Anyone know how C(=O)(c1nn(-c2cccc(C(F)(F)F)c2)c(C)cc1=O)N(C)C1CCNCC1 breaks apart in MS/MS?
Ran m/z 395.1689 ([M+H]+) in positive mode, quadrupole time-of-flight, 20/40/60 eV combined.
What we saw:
| m/z | abundance |
| :-: | :-: |
| 84.0812 | 8 |
| 253.0591 | 69 |
| 281.0542 | 20 |
| 294.0859 | 46 |
| 312.0966 | 65 |
| 364.1276 | 7 |
| 377.1593 | 58 |
| 395.1701 | 100 |
CCS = 194.1
